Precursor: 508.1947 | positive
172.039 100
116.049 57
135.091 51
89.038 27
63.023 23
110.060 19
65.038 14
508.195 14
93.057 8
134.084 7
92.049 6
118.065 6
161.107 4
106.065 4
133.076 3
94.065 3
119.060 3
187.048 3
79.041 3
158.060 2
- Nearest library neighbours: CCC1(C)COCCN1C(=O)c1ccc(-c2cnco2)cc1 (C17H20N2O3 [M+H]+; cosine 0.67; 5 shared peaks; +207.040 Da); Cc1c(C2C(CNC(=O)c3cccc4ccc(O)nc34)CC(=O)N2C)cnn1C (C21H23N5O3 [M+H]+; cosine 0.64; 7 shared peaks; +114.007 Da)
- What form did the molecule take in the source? [M+H]+
- Give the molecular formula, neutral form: C27H24F3N5O2
- Ontology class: Benzenoids > Benzene and substituted derivatives > Anilides
- Translate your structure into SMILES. N1(Cc2ccccn2)CCN(c2ccc(C(F)(F)F)cc2NC(=O)c2ccc(-c3ccncc3)o2)CC1
- Name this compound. SPHINX31
- MS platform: Orbitrap ID-X, MSn scans merged into one pseudo-MS2
- CE: NCE 20/40/45/60 merged
